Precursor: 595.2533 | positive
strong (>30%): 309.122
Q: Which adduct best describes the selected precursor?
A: [2M+Na]+
Q: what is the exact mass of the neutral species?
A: 286.1317
Q: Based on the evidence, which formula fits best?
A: C16H18N2O3
Q: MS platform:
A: Bruker timsTOF Pro 2
Q: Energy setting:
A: 20 eV
Q: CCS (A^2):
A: 234.4
